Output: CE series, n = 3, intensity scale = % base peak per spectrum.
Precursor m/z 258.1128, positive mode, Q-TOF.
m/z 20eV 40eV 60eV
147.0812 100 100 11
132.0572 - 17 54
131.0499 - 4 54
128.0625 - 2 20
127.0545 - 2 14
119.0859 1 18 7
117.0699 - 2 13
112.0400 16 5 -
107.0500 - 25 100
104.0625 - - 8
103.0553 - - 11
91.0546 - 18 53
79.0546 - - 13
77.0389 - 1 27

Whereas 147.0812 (C10H11O+) is the most intense fragment under gentle conditions, 107.0500 (C7H7O+) prevails under harsh ones.
Question: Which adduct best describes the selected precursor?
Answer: [M+H]+
Question: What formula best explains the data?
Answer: C15H15NO3
Question: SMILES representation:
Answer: c1cc(O)c2c(c1)C(NC(=O)c1ccoc1)CCC2
